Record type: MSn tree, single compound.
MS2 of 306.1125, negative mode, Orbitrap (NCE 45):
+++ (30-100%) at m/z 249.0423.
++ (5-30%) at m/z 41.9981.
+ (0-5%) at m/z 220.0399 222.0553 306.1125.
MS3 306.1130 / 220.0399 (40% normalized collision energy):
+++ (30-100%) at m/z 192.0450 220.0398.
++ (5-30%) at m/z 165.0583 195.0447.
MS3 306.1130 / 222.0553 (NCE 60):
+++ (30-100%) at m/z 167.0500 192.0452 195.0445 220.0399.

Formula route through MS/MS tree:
C19H16NO3-, minus C5H10O gives C14H6NO2-
C19H16NO3-, minus C5H8O gives C14H8NO2-
{"adduct": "[M-H]-", "formula": "C19H17NO3", "smiles": "CC(C)(C)C(=O)Nc1ccc2c(c1)C(=O)C(=O)c1ccccc1-2"}
